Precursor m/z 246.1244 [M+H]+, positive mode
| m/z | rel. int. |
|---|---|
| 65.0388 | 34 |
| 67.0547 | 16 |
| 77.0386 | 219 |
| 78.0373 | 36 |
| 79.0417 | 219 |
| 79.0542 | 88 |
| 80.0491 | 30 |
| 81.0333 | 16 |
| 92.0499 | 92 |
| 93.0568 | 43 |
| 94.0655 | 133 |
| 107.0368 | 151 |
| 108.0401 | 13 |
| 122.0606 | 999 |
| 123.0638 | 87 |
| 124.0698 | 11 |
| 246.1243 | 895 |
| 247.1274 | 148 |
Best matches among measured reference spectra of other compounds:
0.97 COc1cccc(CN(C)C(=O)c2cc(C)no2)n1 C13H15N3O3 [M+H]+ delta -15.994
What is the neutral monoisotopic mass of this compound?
245.1164
Formula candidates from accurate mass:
C13H15N3O2 (+2.8 ppm), C12H20ClNO2 (-4.6 ppm), C7H17F2N3O4 (-6.5 ppm); 10 CHNOPSFCl formulas within 10 ppm
What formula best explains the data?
C13H15N3O2
In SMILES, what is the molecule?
COc1cccc(Cn2cnc(C)c(C)c2=O)n1
MS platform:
Bruker timsTOF Pro 2
CE:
20/40/60 eV combined
CCS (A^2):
155.3
